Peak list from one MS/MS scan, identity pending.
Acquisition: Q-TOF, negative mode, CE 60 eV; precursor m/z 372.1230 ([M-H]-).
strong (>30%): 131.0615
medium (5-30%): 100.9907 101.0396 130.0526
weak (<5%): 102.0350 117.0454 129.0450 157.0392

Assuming [M-H]-, what neutral mass results? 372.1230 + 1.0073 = 373.1303 Da.
Accurate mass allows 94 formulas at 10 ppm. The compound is C18H20ClN5O2 (-0.7 ppm, 11 rings plus double bonds).
Fragment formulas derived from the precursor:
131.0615 C8H7N2-, loss of C10H12ClN3O2
130.0526 C8H6N2-, loss of C10H13ClN3O2
117.0454 C7H5N2-, loss of C11H14ClN3O2
102.0350 C7H4N-, loss of C11H15ClN4O2
100.9907 C3H2ClN2-, loss of C15H17N3O2
Taken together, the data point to O=C(Cc1n[nH]c2ccccc12)NC1CC(Cn2cc(Cl)cn2)CC1O (C18H20ClN5O2).
Stereo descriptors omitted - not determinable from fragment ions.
